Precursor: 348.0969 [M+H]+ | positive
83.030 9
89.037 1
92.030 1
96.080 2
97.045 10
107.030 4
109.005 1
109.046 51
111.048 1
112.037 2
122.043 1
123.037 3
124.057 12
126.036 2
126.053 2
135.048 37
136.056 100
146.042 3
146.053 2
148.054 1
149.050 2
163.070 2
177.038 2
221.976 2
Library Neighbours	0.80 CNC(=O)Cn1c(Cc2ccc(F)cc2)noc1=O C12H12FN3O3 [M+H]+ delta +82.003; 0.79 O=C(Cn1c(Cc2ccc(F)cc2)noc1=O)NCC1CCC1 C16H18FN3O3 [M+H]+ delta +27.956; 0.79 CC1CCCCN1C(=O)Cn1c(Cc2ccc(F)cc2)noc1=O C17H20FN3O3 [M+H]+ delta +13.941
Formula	C14H13F4N3O3
Fragments	136.056 C5H8F2NO+, 124.057 C4H8F2NO+, 107.030 C4H5F2O+, 97.045 C6H6F+
Smiles	CN(CC(F)(F)F)C(=O)Cn1c(Cc2ccc(F)cc2)noc1=O
Instrument	Bruker timsTOF Pro 2
Collision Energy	60 eV
Ccs	175.5
